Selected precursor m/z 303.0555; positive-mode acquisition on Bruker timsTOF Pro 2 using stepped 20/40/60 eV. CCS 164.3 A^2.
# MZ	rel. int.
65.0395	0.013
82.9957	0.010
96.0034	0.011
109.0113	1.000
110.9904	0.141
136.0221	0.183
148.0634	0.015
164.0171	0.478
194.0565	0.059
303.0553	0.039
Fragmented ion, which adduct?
[M+H]+
Uncharged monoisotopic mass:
302.0474
Based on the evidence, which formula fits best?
C13H10N4O3S
Name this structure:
3-nitro-N-{[2-(thiophen-2-yl)-1,3-oxazol-4-yl]methyl}pyridin-2-amine
Molecular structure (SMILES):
O=[N+]([O-])c1cccnc1NCc1coc(-c2cccs2)n1
